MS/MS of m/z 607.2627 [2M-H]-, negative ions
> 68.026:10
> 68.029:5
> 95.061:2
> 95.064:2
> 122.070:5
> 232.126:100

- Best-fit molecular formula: C15H17FN4O2
- Structure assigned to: 2-(4-fluorophenyl)-2-[3-(1H-1,2,4-triazol-1-yl)piperidin-1-yl]acetic acid
- Output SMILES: O=C(O)C(c1ccc(F)cc1)N1CCCC(n2cncn2)C1
- Instrument: Bruker timsTOF Pro 2
- Energy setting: 60 eV
- CCS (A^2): 240.0
